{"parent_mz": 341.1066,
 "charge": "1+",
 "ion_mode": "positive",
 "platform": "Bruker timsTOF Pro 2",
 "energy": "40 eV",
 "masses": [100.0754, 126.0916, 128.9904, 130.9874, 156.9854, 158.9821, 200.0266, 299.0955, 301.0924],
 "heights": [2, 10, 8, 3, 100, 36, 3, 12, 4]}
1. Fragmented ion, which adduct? [M+H]+
2. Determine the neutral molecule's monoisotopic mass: 340.0990
3. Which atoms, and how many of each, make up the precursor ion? C16H19ClFN2O3+
4. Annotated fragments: 299.0955 C14H17ClFN2O2+; 200.0266 C12H7ClN+; 156.9854 C7H3ClFO+; 128.9904 C6H3ClF+; 126.0916 C7H12NO+
5. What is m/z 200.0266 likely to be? C12H7ClN+
6. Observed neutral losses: C2H2O (ketene) to 299.0955
7. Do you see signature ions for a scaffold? 100.0754 = methylene-morpholinium
8. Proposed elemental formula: C16H18ClFN2O3
9. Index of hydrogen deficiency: 8
10. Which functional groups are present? amide, benzene ring, piperidine, morpholine, aryl fluoride, aryl chloride
11. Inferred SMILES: CC(=O)N1CCOC2CCN(C(=O)c3cccc(F)c3Cl)CC21
